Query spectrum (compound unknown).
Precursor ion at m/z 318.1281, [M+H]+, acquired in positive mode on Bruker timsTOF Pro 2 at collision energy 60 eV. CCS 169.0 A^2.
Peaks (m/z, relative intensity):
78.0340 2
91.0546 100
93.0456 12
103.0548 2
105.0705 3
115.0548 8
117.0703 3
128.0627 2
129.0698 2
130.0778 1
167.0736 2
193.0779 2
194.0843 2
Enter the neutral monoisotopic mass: 317.1198. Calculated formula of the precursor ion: C16H20N3O2S+. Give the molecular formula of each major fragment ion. 115.0548 C9H7+; 93.0456 C5H5N2+; 91.0546 C7H7+. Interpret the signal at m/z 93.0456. C5H5N2+. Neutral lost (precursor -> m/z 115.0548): C7H13N3O2S. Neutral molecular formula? C16H19N3O2S. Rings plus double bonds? 9. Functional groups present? sulfonamide; benzene ring; pyridine. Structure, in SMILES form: NS(=O)(=O)c1cccnc1NCC1(c2ccccc2)CCC1.
